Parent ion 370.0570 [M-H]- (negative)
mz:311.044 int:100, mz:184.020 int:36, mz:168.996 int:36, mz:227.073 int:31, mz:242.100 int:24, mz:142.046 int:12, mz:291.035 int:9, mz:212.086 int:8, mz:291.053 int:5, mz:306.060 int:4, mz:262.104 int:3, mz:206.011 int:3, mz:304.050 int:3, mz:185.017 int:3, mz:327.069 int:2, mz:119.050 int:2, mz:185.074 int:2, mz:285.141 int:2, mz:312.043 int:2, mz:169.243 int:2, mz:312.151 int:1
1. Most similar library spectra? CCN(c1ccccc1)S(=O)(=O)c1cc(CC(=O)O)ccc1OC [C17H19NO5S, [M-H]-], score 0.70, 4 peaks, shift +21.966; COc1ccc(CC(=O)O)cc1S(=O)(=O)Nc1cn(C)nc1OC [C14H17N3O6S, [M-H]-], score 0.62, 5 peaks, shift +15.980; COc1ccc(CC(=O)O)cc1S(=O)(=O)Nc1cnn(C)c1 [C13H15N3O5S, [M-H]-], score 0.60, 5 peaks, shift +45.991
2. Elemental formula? C16H15F2NO5S
3. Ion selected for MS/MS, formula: C16H14F2NO5S-
4. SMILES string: COc1ccc(CC(=O)O)cc1S(=O)(=O)N(C)c1ccc(F)c(F)c1
5. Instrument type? Bruker timsTOF Pro 2
6. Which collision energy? 20 eV
7. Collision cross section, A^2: 183.8
